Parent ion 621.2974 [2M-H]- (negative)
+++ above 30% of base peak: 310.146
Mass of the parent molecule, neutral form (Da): 311.1521
Provide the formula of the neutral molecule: C19H21NO3
Key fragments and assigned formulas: 310.146 C19H20NO3-
MS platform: Bruker timsTOF Pro 2
Which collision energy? 20 eV
CCS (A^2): 244.5
